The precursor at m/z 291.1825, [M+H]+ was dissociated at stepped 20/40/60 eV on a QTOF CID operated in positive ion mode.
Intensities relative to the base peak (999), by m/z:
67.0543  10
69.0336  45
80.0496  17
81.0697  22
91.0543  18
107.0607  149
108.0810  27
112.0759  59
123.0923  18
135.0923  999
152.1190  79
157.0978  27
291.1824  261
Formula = C15H22N4O2
Groups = amide; lactam; pyrazole
Smiles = CC1CC(=O)NC(C(=O)NCc2[nH]nc3c2CCCC3)C1
